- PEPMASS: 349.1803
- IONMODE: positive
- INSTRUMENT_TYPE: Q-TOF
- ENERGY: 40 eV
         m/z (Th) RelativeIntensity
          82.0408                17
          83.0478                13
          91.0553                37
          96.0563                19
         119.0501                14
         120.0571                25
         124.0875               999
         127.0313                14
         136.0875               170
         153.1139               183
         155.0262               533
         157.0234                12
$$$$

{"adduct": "[M+H]+", "formula": "C18H25ClN4O", "smiles": "CC(C)Oc1ccc(C(C)NCc2nnc3n2CCCC3)cc1Cl"}
